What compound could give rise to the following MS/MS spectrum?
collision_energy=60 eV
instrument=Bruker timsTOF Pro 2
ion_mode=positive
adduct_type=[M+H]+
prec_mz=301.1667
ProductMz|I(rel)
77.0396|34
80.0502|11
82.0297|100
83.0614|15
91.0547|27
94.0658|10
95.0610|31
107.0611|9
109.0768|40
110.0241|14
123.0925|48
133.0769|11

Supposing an [M+H]+ ion, M works out to 301.1667 - 1.0073 = 300.1594 Da.
Formula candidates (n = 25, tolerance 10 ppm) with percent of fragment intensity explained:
C13H21FN4O3 -1.2 ppm, 100%
C16H20N4O2 +2.7 ppm, 100%
C14H25N2O3P -2.9 ppm, 100%
C15H25ClN2O2 -3.4 ppm, 97%
C13H24N4O2S -8.6 ppm, 100%
Fragment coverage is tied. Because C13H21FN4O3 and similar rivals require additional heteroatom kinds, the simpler C16H20N4O2 is chosen (+2.7 ppm; RDBE 9).
Top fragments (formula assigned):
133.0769 C8H9N2+, loss of C8H12N2O2
123.0925 C7H11N2+, loss of C9H10N2O2
110.0241 C5H4NO2+, loss of C11H17N3
109.0768 C6H9N2+, loss of C10H12N2O2
95.0610 C5H7N2+, loss of C11H14N2O2
91.0547 C7H7+, loss of C9H14N4O2
83.0614 C4H7N2+, loss of C12H14N2O2
82.0297 C4H4NO+, loss of C12H17N3O
77.0396 C6H5+, loss of C10H16N4O2
These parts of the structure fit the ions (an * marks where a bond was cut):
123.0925 *CC(C*)c1ccnn1C
110.0241 *C(=O)c1cc(C)no1
95.0610 *C(*)c1ccnn1C
83.0614 *c1ccnn1C
Record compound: 8-(3-methyl-1,2-oxazole-5-carbonyl)-3-(1-methyl-1H-pyrazol-5-yl)-8-azabicyclo[3.2.1]octane [C16H20N4O2] Cc1cc(C(=O)N2C3CCC2CC(c2ccnn2C)C3)on1
